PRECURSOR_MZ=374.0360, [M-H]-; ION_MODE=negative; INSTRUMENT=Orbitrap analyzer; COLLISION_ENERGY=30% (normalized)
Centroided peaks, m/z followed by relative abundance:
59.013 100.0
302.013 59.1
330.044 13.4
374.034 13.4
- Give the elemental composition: C19H15Cl2NO3
- Predicted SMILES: O=C(O)CCCc1nc(-c2ccc(Cl)c(Cl)c2)c(-c2ccccc2)o1
